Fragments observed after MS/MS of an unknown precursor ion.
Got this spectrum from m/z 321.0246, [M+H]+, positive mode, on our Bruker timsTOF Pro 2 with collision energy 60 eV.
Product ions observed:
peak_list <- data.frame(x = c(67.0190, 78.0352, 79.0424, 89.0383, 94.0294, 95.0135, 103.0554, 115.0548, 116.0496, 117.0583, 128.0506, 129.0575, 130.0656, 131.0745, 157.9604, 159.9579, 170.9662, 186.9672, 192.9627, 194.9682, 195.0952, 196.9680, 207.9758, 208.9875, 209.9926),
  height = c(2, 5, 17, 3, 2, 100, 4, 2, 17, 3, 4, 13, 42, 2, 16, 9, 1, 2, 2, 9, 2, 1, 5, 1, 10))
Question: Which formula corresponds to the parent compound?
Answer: C14H13BrN2O2
Question: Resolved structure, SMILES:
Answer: O=C(NC(c1cncc(Br)c1)C1CC1)c1ccoc1
Question: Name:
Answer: N-[(5-bromopyridin-3-yl)(cyclopropyl)methyl]furan-3-carboxamide
